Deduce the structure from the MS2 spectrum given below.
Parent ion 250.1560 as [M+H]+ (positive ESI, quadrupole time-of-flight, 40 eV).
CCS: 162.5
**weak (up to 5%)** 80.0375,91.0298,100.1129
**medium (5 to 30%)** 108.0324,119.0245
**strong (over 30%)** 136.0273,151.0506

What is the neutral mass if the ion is [M+H]+? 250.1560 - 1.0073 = 249.1487 Da.
For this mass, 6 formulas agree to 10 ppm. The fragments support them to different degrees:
C10H20FN3O3 -0.6 ppm, 1%
C13H19N3O2 +4.0 ppm, 100%
C8H20ClN7 +7.4 ppm, 70%
Going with C13H19N3O2 here - most fragments fit it, +4.0 ppm off, RDBE 6.
Which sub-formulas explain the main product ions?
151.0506 C7H7N2O2+, loss of C6H13N
136.0273 C6H4N2O2+, loss of C7H16N
119.0245 C6H3N2O+, loss of C7H17NO
108.0324 C5H4N2O+, loss of C8H16NO
91.0298 C5H3N2+, loss of C8H17NO2
Taken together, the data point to N-(6-methoxypyridin-3-yl)-3-methylpiperidine-1-carboxamide (C13H19N3O2; COc1ccc(NC(=O)N2CCCC(C)C2)cn1).
